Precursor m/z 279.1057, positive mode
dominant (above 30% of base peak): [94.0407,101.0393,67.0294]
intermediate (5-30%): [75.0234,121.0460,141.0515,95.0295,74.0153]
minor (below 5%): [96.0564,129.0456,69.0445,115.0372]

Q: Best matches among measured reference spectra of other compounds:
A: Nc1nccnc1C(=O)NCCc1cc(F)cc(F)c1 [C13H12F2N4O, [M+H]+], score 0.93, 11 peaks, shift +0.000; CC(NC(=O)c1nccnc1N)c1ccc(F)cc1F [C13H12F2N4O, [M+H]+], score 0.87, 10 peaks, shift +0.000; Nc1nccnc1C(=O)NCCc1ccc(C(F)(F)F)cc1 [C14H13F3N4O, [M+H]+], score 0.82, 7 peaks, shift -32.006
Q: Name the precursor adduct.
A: [M+H]+
Q: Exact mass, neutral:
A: 278.0979
Q: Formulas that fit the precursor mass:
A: C13H12F2N4O (+1.8 ppm), C12H16F2O5 (+6.6 ppm), C7H15ClN8O2 (-8.0 ppm); 26 CHNOPSFCl formulas within 10 ppm
Q: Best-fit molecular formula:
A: C13H12F2N4O
Q: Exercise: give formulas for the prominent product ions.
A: 141.0515 C8H7F2+; 95.0295 C6H4F+; 75.0234 C6H3+
Q: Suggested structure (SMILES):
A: Nc1nccnc1C(=O)NCCc1c(F)cccc1F
Q: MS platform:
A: Bruker timsTOF Pro 2
Q: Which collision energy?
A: 60 eV
Q: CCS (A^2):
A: 162.9
